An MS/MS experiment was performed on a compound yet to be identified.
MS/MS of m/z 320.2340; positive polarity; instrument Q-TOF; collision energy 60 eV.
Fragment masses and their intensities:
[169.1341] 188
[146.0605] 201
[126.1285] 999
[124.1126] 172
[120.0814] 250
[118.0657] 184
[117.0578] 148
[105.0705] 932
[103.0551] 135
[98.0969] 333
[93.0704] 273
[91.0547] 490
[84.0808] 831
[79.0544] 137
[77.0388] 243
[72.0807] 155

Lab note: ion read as [M+H]+, so M = 320.2340 - 1.0073 = 319.2267 Da.
Of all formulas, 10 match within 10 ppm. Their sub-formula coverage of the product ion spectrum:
C11H29N9S +0.2 ppm, 51%
C18H29N3O2 +2.3 ppm, 100%
C11H26FN9O +7.2 ppm, 57%
C13H27F2N7 -9.0 ppm, 54%
Scoring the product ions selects C18H29N3O2 (mass error +2.3 ppm, RDBE 6).
Fragment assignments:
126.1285 C8H16N+, loss of C10H14N2O2
120.0814 C8H10N+, loss of C10H20N2O2
105.0705 C8H9+, loss of C10H21N3O2
98.0969 C6H12N+, loss of C12H18N2O2
93.0704 C7H9+, loss of C11H21N3O2
91.0547 C7H7+, loss of C11H23N3O2; benzyl/tropylium
84.0808 C5H10N+, loss of C13H20N2O2; tetrahydropyridinium (piperidine type)
Matched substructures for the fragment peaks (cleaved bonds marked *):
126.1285 *C1CCN(CCC)CC1
120.0814 *Cc1ccccc1CN*
105.0705 *Cc1ccccc1C*
This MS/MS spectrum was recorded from CCCN1CCC(NC(=O)NCc2ccccc2COC)CC1, which has the formula C18H29N3O2.
